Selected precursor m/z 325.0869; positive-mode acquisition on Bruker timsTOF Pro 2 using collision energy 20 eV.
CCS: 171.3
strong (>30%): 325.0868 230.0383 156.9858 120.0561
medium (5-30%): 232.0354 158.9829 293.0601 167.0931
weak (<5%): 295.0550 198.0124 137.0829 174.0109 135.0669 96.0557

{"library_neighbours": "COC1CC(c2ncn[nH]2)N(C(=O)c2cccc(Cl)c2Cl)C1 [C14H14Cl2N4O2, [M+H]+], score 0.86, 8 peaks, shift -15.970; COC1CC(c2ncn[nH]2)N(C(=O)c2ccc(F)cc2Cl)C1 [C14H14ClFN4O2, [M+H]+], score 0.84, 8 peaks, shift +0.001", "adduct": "[M+H]+", "neutral_mass": "324.0789", "candidate_formulas": "C14H14ClFN4O2 (+2.1 ppm), C10H19ClF2O7 (+2.7 ppm), C13H17N4O2PS (-4.2 ppm), C15H9FN6O2 (+7.8 ppm), C17H10F2N4O (-8.2 ppm); 85 CHNOPSFCl formulas within 10 ppm", "formula": "C14H14ClFN4O2", "precursor_ion": "C14H15ClFN4O2+", "fragments": "230.0383 C10H10ClFNO2+; 156.9858 C7H3ClFO+; 120.0561 C6H6N3+", "smiles": "COC1CC(c2ncn[nH]2)N(C(=O)c2ccc(F)c(Cl)c2)C1", "name": "5-[(2S,4R)-1-(3-chloro-4-fluorobenzoyl)-4-methoxypyrrolidin-2-yl]-1H-1,2,4-triazole"}
